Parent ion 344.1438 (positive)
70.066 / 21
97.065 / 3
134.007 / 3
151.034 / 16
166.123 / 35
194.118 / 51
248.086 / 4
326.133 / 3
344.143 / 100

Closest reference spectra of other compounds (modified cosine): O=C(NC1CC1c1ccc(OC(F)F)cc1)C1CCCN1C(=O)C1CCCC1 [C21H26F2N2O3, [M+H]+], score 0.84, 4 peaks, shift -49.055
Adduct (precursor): [M+H]+
Exact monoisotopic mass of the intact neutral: 343.1354
Formula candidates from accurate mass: C13H16F3N7O (-0.9 ppm), C18H21N3O2S (+3.1 ppm), C19H22NO3P (+8.1 ppm), C9H20F2N7O3P (+9.3 ppm); 57 CHNOPSFCl formulas within 10 ppm
What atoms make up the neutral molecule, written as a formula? C18H21N3O2S
Q: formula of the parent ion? C18H22N3O2S+
Major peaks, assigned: 326.133 C18H20N3OS+, 248.086 C12H14N3OS+, 194.118 C11H16NO2+, 166.123 C10H16NO+, 151.034 C7H7N2S+, 70.066 C4H8N+
Which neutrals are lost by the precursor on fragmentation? H2O (water) to 326.133
Structure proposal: O=C(Nc1nccc2sccc12)C1CCCN1C(=O)C1CCCC1
Name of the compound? 1-cyclopentanecarbonyl-N-{thieno[3,2-c]pyridin-4-yl}pyrrolidine-2-carboxamide
Which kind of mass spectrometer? Bruker timsTOF Pro 2
Energy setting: stepped 20/40/60 eV
